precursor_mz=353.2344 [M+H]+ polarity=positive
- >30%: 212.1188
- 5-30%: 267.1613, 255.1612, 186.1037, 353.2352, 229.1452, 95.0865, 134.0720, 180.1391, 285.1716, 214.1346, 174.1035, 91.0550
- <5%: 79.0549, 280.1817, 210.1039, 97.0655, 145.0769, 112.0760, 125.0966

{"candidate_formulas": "C21H28N4O (+2.3 ppm), C17H33FO6 (+2.9 ppm), C15H30F2N4O3 (-4.2 ppm), C18H38ClO2P (-7.6 ppm); 26 CHNOPSFCl formulas within 10 ppm", "formula": "C21H28N4O", "precursor_ion": "C21H29N4O+", "fragments": "267.1613 C16H19N4+, 255.1612 C15H19N4+, 229.1452 C13H17N4+, 212.1188 C13H14N3+, 186.1037 C11H12N3+", "diagnostic_ions": "91.0550 = benzyl/tropylium", "name": "3-benzyl-N-{5-oxaspiro[3.5]nonan-8-yl}-5H,6H,7H,8H-[1,2,4]triazolo[4,3-a]pyridin-6-amine", "smiles": "c1ccc(Cc2nnc3n2CC(NC2CCOC4(CCC4)C2)CC3)cc1", "instrument": "Bruker timsTOF Pro 2", "collision_energy": "40 eV", "ccs": "189.5"}
